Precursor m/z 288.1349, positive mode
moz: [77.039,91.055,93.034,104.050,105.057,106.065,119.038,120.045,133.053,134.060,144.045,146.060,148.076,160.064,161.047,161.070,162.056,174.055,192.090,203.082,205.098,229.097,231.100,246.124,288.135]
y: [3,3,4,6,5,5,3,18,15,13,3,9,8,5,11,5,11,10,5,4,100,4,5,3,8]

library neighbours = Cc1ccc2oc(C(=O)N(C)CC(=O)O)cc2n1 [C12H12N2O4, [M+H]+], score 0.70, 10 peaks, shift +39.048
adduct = [M+H]+
formula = C15H17N3O3
fragments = 205.098 C11H13N2O2+; 162.056 C9H8NO2+; 134.060 C8H8NO+; 133.053 C8H7NO+; 120.045 C7H6NO+
rdbe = 9
smiles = CNC(=O)C1CN(Cc2cc(C)on2)c2ccccc2O1
name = N-methyl-4-[(5-methyl-1,2-oxazol-3-yl)methyl]-3,4-dihydro-2H-1,4-benzoxazine-2-carboxamide
instrument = Bruker timsTOF Pro 2
collision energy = stepped 20/40/60 eV
ccs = 161.9
